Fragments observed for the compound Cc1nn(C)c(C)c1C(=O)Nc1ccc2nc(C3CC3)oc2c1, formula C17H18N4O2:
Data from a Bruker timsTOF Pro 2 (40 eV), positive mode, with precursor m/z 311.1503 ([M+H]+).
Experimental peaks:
strong (>30%): 137.071 [C7H9N2O+] 201.066 [C11H9N2O2+]
medium (5-30%): 106.029 [C6H4NO+] 111.092 [C6H11N2+] 173.035 [C9H5N2O2+] 173.071 [C10H9N2O+] 174.079 [C10H10N2O+] 175.087 [C10H11N2O+] 176.071 311.151 [C17H19N4O2+]
weak (<5%): 80.050 [C5H6N+] 145.076 [C9H9N2+]
